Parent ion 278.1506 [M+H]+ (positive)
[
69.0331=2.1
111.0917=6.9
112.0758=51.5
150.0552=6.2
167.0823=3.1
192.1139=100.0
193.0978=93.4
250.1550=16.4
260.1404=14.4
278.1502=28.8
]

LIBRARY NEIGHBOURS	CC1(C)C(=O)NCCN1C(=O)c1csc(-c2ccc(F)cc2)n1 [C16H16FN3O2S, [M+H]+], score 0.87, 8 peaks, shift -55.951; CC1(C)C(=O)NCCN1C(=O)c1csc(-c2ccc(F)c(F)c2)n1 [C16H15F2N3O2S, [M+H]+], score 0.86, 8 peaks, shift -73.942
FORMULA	C14H19N3O3
FRAGMENTS	260.1404 C14H18N3O2+; 250.1550 C13H20N3O2+; 193.0978 C10H13N2O2+; 192.1139 C10H14N3O+; 167.0823 C8H11N2O2+; 150.0552 C8H8NO2+; 112.0758 C6H10NO+; 111.0917 C6H11N2+
SMILES	CC1(C)C(=O)NCCN1C(=O)c1coc(CC2CC2)n1
INSTRUMENT	Bruker timsTOF Pro 2
COLLISION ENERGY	20 eV
CCS	169.2
